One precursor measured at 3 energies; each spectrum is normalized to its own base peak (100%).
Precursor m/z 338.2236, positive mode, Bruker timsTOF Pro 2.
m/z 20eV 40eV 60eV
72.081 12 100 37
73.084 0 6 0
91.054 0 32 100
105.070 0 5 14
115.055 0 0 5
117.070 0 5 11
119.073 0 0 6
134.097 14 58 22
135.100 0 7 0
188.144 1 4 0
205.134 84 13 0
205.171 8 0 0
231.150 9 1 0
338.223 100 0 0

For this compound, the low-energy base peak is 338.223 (C21H28N3O+) and the high-energy base peak is 91.054 (C7H7+).
{"adduct": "[M+H]+", "fragments": "205.134 C12H17N2O+; 134.097 C9H12N+; 117.070 C9H9+; 105.070 C8H9+; 91.054 C7H7+; 72.081 C4H10N+", "formula": "C21H27N3O", "smiles": "CC(C)(CNC(=O)NCc1ccccc1)N1CCc2ccccc2C1"}
